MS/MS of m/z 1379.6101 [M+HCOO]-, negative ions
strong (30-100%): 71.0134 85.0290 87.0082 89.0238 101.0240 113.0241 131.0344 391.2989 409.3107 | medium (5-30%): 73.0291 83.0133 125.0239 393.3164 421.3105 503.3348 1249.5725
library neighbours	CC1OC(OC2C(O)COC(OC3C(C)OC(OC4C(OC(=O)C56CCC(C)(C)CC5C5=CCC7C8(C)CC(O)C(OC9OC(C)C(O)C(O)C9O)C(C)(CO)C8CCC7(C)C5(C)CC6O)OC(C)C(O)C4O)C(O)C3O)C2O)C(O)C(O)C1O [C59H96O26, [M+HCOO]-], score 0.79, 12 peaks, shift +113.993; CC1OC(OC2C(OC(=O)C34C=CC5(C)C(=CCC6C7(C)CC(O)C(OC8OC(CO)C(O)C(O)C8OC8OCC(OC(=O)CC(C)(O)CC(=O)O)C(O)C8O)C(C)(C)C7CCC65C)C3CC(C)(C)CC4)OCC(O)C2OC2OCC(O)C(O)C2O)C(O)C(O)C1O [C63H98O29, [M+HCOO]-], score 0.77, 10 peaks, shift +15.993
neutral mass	1334.6143
formula	C63H98O30
fragments	131.0344 C5H7O4-; 113.0241 C5H5O3-; 101.0240 C4H5O3-; 89.0238 C3H5O3-; 87.0082 C3H3O3-; 85.0290 C4H5O2-; 83.0133 C4H3O2-; 71.0134 C3H3O2-
diagnostic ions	113.0241 = hexuronic-acid or hexose ring fragment
rdbe	15
np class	Terpenoids; Triterpenoids
groups	lactone, alcohol, glycoside
smiles	CC1OC2OC3C(OCC(O)C3O)OC(=O)C34CCC(C)(C)CC3C3=CCC5C6(C)CC(O)C(OC7OC(CO)C(O)C(O)C7OC7OCC(OC(=O)CC(C)(O)CC(=O)OC1C(OC1OCC(O)C(O)C1O)C2O)C(O)C7O)C(C)(CO)C6CCC5(C)C3(C)CC4O
name	Tubeimoside II
main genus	Bolbostemma
instrument	Orbitrap ID-X
collision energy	NCE 15/20/60 merged
